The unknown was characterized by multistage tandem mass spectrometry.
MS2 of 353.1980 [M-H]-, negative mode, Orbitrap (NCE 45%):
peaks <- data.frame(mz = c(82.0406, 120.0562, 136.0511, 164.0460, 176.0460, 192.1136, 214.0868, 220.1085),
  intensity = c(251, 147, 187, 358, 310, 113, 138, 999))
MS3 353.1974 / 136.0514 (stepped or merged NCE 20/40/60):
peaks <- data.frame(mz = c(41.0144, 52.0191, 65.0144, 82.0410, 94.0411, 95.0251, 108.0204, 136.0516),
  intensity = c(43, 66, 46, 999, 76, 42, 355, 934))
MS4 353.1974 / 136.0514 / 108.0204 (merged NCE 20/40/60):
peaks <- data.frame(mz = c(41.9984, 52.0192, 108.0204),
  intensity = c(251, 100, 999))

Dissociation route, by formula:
C20H25N4O2-, minus C14H19NO gives C6H6N3O-, minus C2H4 gives C4H2N3O-
Composition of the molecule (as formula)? C20H26N4O2
Structure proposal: Cc1cccc(N2CC(C(=O)Nc3ccnn3C(C)(C)C)CC2=O)c1C
